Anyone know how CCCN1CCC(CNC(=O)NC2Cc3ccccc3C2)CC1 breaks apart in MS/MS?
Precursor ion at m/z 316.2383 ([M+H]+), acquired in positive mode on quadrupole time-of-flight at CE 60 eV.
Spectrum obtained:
140.144/1.00 C9H18N+
98.097/0.84 C6H12N+
117.071/0.47 C9H9+
115.055/0.38 C9H7+
183.150/0.21 C10H19N2O+
91.055/0.16 C7H7+
141.103/0.11 C7H13N2O+
86.097/0.07 C5H12N+
CCS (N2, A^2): 182.1
